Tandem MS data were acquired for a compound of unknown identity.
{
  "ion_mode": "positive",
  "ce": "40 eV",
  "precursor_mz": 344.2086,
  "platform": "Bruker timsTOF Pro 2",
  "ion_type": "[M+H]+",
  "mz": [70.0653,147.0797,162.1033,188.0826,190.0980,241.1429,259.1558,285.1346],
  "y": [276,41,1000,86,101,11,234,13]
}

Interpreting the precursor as [M+H]+ gives M = 344.2086 - 1.0073, i.e. 343.2013 Da.
formula_candidates=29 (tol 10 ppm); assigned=C18H25N5O2; error=+1.5 ppm; rdbe=9
Product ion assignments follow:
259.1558 C14H19N4O+, loss of C4H7NO
190.0980 C10H12N3O+, loss of C8H14N2O
188.0826 C10H10N3O+, loss of C8H16N2O
162.1033 C9H12N3+, loss of C9H14N2O2
70.0653 C4H8N+, loss of C14H18N4O2; pyrrolinium (proline/pyrrolidine immonium)
Cleavage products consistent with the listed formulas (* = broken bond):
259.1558 *N1CCCC1C(=O)Nc1ccc2c(c1)nc(C)n2C
190.0980 *C(=O)Nc1ccc2c(c1)nc(C)n2C
188.0826 *C(=O)Nc1ccc2c(c1)nc(C)n2C
162.1033 *Nc1ccc2c(c1)nc(C)n2C
Final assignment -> (2S)-N2-(1,2-dimethyl-1H-1,3-benzodiazol-5-yl)-N1-(propan-2-yl)pyrrolidine-1,2-dicarboxamide, C18H25N5O2, Cc1nc2cc(NC(=O)C3CCCN3C(=O)NC(C)C)ccc2n1C
